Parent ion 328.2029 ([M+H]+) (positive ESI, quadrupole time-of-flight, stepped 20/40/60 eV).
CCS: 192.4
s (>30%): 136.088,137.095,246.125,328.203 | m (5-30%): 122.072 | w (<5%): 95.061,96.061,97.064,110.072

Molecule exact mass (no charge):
327.1947
Elemental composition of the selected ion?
C19H26N3O2+
Which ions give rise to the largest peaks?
246.125 C13H16N3O2+; 137.095 C9H13O+; 136.088 C7H10N3+; 122.072 C6H8N3+; 110.072 C5H8N3+
What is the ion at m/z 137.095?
C9H13O+
The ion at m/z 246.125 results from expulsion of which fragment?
C6H10
Composition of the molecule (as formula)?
C19H25N3O2
Equivalents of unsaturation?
9
Structural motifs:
benzene ring
Suggested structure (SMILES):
c1cc(OC2CCCCC2)ccc1OCc1nnc2n1CCCC2
